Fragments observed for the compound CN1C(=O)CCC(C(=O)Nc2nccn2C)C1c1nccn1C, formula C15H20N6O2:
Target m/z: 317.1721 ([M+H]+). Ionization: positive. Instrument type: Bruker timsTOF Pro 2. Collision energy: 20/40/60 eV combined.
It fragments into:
83.0611 4%;
95.0613 3%;
96.0598 3%;
98.0719 5%;
121.0765 9%;
124.0511 100%;
124.0876 6%;
133.0766 7%;
135.0920 8%;
138.0552 6%;
161.0713 4%;
163.0869 18%;
189.0665 8%;
194.0927 7%;
194.1291 35%;
220.1084 16%;
235.1195 4%;
286.1304 12%;
317.1726 20%
